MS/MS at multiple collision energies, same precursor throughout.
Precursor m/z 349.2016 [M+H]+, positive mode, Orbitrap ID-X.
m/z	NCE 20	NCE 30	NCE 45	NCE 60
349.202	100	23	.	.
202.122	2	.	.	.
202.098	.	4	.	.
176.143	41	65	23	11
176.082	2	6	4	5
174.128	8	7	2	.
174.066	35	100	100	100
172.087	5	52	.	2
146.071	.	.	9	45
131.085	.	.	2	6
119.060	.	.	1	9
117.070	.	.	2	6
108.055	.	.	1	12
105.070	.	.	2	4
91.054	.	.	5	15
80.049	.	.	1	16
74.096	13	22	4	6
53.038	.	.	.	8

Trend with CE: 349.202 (C21H25N4O+) dominant early, 174.066 (C9H8N3O+) dominant late.
Neutral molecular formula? C21H24N4O. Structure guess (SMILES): Cc1nc2ccnn2c(C)c1C(=O)N1CCCC(c2ccccc2)CC1.
